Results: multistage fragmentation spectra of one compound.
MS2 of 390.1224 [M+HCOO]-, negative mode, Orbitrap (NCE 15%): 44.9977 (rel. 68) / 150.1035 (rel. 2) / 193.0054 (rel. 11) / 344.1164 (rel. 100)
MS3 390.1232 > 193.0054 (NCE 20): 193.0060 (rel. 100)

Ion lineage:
C19H21ClN3O4- -(C9H15N3O2)-> C10H6ClO2-
Formula: C18H20ClN3O2
Smiles: O=C(Cc1cc(Cl)cc2c1OCC2)N1CCCC(c2ccn[nH]2)C1
